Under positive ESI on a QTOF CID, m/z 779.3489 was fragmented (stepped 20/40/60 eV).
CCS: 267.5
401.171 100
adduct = [2M+Na]+
formula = C20H22N6O2
